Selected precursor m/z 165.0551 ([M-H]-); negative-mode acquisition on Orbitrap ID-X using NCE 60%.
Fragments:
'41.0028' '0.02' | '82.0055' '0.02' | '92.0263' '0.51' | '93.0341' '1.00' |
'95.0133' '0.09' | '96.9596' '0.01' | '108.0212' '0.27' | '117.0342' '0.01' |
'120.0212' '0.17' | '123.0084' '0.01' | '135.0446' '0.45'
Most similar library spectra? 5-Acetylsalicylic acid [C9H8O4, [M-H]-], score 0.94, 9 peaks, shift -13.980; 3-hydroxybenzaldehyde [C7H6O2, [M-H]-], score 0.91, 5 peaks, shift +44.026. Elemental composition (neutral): C9H10O3. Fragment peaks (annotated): 135.0446 C8H7O2-; 120.0212 C7H4O2-; 93.0341 C6H5O-; 92.0263 C6H4O-. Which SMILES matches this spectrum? O=C(CCO)c1ccc(O)cc1. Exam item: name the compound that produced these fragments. 3,4'-Dihydroxypropiophenone.
